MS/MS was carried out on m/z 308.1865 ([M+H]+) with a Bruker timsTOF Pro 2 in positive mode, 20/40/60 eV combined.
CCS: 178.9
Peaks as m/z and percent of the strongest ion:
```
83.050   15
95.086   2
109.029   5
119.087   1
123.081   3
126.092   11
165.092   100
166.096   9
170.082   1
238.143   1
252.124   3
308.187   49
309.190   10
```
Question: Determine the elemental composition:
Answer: C17H25NO4
Question: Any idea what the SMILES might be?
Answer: Cc1oc(C(C)(C)C)cc1C(=O)N1CCOC2(CCOC2)C1
